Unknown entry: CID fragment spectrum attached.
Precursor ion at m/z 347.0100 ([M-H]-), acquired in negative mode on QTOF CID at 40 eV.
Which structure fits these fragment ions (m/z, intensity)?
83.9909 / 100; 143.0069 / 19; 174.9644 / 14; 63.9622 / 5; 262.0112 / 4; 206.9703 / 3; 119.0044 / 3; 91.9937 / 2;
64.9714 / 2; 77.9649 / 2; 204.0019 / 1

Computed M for [M-H]-: 347.0100 + 1.0073 = 348.0173
We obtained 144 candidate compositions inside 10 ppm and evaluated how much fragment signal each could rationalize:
C8H11F3N4O4S2 -0.3 ppm, 100%
C13H14ClFN2O2S2 +1.0 ppm, 100%
C12H14FN2O3PS2 +1.5 ppm, 100%
C11H13N2O7PS -2.4 ppm, 100%
C13H14ClFN2O2S2 or C8H11F3N4O4S2? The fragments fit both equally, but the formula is C13H14ClFN2O2S2 (+1.0 ppm, RDBE 7).
Fragments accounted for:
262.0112 C10H10ClFNO2S-, loss of C3H3NS
174.9644 C4H3N2O2S2-, loss of C9H10ClF
143.0069 C7H5ClF-, loss of C6H8N2O2S2
83.9909 C3H2NS-, loss of C10H11ClFNO2S
63.9622 O2S-, loss of C13H13ClFN2S
The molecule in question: 1-(3-chloro-4-fluorophenyl)-N-[1-(1,3-thiazol-2-yl)propyl]methanesulfonamide (C13H14ClFN2O2S2), SMILES CCC(NS(=O)(=O)Cc1ccc(F)c(Cl)c1)c1nccs1.
